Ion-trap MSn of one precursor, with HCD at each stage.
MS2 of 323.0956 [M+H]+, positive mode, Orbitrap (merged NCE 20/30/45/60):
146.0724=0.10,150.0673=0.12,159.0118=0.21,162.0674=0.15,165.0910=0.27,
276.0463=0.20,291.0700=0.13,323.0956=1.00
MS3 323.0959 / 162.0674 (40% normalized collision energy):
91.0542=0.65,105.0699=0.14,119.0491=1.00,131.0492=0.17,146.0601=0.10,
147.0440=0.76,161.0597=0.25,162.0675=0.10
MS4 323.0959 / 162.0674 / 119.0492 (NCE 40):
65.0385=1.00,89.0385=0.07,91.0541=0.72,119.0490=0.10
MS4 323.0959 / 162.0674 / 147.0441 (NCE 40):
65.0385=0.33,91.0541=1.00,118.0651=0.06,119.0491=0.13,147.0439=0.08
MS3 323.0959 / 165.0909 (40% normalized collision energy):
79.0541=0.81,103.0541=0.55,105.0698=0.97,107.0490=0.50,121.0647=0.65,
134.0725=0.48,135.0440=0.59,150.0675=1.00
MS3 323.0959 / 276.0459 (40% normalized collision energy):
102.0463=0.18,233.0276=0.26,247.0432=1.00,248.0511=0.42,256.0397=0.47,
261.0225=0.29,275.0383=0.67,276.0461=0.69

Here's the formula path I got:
C16H17ClFN2O2+, minus C6H4ClFN2 gives C10H13O2+
C16H17ClFN2O2+, minus C2H7O gives C14H10ClFN2O+
{"formula": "C16H16ClFN2O2", "smiles": "COc1cc2c(cc1OC)CN(c1ncc(Cl)cc1F)CC2", "name": "2-(5-chloro-3-fluoropyridin-2-yl)-6,7-dimethoxy-1,2,3,4-tetrahydroisoquinoline"}
